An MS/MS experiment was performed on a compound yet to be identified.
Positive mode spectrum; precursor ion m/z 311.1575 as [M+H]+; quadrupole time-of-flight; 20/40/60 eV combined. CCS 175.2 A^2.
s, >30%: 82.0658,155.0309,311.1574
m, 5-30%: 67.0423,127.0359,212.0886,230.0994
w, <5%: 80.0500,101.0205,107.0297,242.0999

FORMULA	C16H20F2N2O2
SMILES	Cc1cc(F)c(C(=O)N2CC(C)OC3(CCNC3)C2)cc1F
NAME	9-(2,5-difluoro-4-methylbenzoyl)-7-methyl-6-oxa-2,9-diazaspiro[4.5]decane
